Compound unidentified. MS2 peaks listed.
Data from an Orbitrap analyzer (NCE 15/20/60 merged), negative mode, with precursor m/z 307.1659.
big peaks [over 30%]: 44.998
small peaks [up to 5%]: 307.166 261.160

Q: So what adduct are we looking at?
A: [M+HCOO]-
Q: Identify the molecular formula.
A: C15H22N2O2
Q: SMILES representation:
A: O=C(NCc1ccccc1)NC1CCCCC1CO
